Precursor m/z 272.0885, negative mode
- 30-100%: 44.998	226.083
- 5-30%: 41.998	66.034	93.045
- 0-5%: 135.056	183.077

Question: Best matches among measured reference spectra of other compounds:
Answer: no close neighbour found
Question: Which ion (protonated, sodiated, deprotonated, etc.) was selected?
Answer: [M+HCOO]-
Question: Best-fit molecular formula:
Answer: C9H13N3O4
Question: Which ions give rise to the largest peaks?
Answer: 226.083 C9H12N3O4-, 93.045 C5H5N2-, 41.998 CNO-
Question: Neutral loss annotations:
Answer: CH2O2 (formic acid from the adduct) to 226.083
Question: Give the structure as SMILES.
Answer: Nc1ccn(C2CC(O)C(CO)O2)c(=O)n1
Question: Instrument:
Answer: Orbitrap ID-X
Question: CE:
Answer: NCE 15/20/60 merged
